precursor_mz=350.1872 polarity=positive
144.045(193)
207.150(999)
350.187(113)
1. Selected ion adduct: [M+H]+
2. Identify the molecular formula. C21H23N3O2
3. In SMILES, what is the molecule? [nH]1cc(C(=O)N2CCN(c3ccccc3OCC)CC2)c2ccccc12
4. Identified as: 3-[4-(2-ethoxyphenyl)piperazine-1-carbonyl]-1H-indole
5. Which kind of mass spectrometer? Bruker timsTOF Pro 2
6. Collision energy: 20 eV
7. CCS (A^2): 188.0
